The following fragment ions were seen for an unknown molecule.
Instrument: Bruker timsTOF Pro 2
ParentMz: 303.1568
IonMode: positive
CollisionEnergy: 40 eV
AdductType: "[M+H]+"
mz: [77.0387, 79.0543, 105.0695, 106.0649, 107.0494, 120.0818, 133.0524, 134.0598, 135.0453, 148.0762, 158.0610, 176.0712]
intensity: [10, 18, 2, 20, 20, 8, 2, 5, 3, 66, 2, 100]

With [M+H]+ as the ion type, we get M = 303.1568 - 1.0073 = 302.1495.
Considering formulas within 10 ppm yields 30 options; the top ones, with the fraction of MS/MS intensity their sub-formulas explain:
C14H18N6O2 +1.3 ppm, 100%
C9H21F3N6S -1.7 ppm, 75%
C9H19ClN10 +4.2 ppm, 99%
Chosen: C14H18N6O2. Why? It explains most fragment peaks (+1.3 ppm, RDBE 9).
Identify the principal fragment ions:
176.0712 C10H10NO2+, loss of C4H9N5
148.0762 C9H10NO+, loss of C5H9N5O
134.0598 C8H8NO+, loss of C6H11N5O
120.0818 C8H10N+, loss of C6H9N5O2
106.0649 C7H8N+, loss of C7H11N5O2
77.0387 C6H5+, loss of C8H14N6O2; phenyl
The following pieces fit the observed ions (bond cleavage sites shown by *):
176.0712 *C(=O)c1ccc(C)c(NC(C)=O)c1
148.0762 *c1ccc(C)c(NC(C)=O)c1
106.0649 *Nc1cc(*)ccc1C
Result: 3-acetamido-4-methyl-N-[1-(1-methyl-1H-1,2,3,4-tetrazol-5-yl)ethyl]benzamide | C14H18N6O2 | CC(=O)Nc1cc(C(=O)NC(C)c2nnnn2C)ccc1C
